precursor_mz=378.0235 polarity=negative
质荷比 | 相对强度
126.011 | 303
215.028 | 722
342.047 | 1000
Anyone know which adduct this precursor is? [M+Cl]-
Formulas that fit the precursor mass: C10H13F3N3O5P (-1.1 ppm), C17H14ClN3OS (-1.5 ppm), C14H12ClF2N3O3 (+1.7 ppm), C10H14FNO11 (-2.9 ppm), C8H13F4NO9 (+4.2 ppm); 50 CHNOPSFCl formulas within 5 ppm
Suggest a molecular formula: C17H14ClN3OS
What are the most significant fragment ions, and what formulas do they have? 342.047 C17H13ClN3OS-
Identify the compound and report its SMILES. O=C(NCc1ccnc(-c2cccs2)c1)Nc1ccccc1Cl
Instrument: Orbitrap ID-X
CE: NCE 20%
